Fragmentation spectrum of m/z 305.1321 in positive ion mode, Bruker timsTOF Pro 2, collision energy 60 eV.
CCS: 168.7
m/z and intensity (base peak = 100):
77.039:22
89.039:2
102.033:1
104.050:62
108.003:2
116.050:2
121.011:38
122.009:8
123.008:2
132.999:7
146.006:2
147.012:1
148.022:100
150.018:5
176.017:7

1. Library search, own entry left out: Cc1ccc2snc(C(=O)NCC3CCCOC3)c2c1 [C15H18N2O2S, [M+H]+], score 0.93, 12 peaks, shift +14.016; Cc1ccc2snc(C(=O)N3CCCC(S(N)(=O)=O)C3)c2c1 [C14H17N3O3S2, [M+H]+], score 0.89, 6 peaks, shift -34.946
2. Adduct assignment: [M+H]+
3. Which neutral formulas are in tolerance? C16H20N2O2S (+0.9 ppm), C11H23F3N2S2 (-2.1 ppm), C15H22ClFO3 (+2.2 ppm); 42 CHNOPSFCl formulas within 10 ppm
4. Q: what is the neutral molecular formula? C16H20N2O2S
5. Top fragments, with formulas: 176.017 C9H6NOS+, 148.022 C8H6NS+, 132.999 C7H3NS+, 77.039 C6H5+
6. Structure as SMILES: CCOCC1CCN(C(=O)c2nsc3ccc(C)cc23)C1
